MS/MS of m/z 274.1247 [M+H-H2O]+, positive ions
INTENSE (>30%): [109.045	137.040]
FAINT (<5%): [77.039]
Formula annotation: C16H18FNO3. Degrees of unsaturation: 8. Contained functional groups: carboxylic acid; amide; benzene ring; piperidine; aryl fluoride. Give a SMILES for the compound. Cc1cc(F)ccc1C(=O)N1CCC2(CC1)CC2C(=O)O. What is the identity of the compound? 6-(4-fluoro-2-methylbenzoyl)-6-azaspiro[2.5]octane-1-carboxylic acid. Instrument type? Bruker timsTOF Pro 2. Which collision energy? 40 eV. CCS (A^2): 156.2.
